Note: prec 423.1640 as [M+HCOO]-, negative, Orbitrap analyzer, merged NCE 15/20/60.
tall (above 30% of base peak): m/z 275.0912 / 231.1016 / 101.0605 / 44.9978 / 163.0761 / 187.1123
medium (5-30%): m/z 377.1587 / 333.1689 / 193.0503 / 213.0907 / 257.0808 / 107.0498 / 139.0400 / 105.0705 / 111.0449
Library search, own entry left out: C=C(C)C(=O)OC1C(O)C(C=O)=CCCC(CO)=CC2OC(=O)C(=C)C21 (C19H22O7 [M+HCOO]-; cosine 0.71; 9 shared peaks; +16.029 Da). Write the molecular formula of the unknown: C20H26O7. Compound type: Prenol lipids / Terpene lactones. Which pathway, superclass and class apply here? Terpenoids; Sesquiterpenoids; Germacrane sesquiterpenoids. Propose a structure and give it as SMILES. OC1(C(=O)C=CC)C(C)C(=O)CC2C(=C)C(=O)OC2C1OC(=O)C(C)CC. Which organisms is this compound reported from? Ratibida columnifera.
